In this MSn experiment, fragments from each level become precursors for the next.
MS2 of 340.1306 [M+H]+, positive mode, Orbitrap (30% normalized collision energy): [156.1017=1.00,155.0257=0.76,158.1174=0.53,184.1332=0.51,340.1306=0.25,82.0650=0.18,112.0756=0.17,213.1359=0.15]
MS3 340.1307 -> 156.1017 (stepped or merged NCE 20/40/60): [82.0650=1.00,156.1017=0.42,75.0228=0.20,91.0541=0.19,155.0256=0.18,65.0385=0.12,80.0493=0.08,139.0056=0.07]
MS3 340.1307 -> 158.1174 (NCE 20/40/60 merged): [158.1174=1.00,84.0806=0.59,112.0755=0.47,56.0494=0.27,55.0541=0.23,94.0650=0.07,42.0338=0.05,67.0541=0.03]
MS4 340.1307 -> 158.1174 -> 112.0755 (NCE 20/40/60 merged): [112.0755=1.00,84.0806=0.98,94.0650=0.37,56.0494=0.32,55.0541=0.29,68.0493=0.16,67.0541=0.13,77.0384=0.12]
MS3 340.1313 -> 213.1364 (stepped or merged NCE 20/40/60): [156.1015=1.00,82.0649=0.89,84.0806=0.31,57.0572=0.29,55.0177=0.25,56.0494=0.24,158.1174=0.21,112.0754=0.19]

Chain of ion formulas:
C17H23ClNO4+ -(C9H9ClO2)-> C8H14NO2+
C17H23ClNO4+ -(C9H7ClO2)-> C8H16NO2+ -(C2H6O)-> C6H10NO+
C17H23ClNO4+ -(C6H4ClO)-> C11H19NO3+
Proposed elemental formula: C17H22ClNO4. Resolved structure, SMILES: CCOC(=O)C1CCN(C(=O)C(C)Oc2cccc(Cl)c2)CC1.
